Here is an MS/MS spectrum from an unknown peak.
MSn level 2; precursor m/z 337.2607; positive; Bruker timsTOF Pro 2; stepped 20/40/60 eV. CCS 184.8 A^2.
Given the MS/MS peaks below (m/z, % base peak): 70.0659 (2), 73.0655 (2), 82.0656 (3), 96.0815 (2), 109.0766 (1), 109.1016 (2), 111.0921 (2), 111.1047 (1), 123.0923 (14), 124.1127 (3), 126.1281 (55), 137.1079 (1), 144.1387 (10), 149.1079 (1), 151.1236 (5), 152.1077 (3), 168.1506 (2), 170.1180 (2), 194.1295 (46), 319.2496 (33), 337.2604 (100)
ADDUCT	[M+H]+
FRAGMENTS	319.2496 C18H31N4O+; 194.1295 C10H16N3O+; 151.1236 C9H15N2+; 144.1387 C8H18NO+; 126.1281 C8H16N+; 124.1127 C8H14N+; 123.0923 C7H11N2+; 82.0656 C5H8N+
FORMULA	C18H32N4O2
SMILES	Cc1nn(C)c(C)c1CCCNC(=O)N1CC(C)(C)OC(C)(C)C1
